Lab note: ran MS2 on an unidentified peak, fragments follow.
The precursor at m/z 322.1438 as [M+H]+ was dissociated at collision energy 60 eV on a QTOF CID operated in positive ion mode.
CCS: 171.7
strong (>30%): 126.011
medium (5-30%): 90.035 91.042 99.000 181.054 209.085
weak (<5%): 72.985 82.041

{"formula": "C15H20ClN5O", "smiles": "COCc1n[nH]c(C2CCCCN2Cc2ccncc2Cl)n1"}
